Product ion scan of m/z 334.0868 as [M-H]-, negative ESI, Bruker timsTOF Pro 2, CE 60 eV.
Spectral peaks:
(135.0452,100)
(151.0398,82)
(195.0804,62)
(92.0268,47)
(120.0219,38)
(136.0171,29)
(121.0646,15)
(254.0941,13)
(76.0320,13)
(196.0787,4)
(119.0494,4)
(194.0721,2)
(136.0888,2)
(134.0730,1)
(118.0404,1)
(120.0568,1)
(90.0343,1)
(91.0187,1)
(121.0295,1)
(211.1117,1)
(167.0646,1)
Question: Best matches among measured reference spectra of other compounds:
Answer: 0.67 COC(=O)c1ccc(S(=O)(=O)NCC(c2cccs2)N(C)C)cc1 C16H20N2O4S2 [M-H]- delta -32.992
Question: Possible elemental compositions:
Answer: C15H17N3O4S (+0.3 ppm), C10H12F3N7O3 (-3.9 ppm), C11H16F2N5O3P (-5.4 ppm), C11H19ClN5O3P (+8.0 ppm), C10H23FNO6PS (-8.0 ppm); 75 CHNOPSFCl formulas within 10 ppm
Question: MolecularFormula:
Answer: C15H17N3O4S
Question: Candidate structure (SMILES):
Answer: c1cc(C(=O)OC)ccc1S(=O)(=O)Nc1ccc(N(C)C)nc1
Question: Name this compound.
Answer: methyl 4-{[6-(dimethylamino)pyridin-3-yl]sulfamoyl}benzoate
